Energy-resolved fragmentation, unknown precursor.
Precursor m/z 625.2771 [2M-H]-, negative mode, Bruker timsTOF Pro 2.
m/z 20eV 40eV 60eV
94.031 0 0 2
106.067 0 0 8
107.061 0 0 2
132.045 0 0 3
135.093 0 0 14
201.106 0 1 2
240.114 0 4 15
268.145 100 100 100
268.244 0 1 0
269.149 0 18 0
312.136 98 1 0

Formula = C17H19N3O3
Smiles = CCn1cc(C(=O)Nc2cccc(CC(=O)O)c2)c(C2CC2)n1
Name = 2-[3-(3-cyclopropyl-1-ethyl-1H-pyrazole-4-amido)phenyl]acetic acid
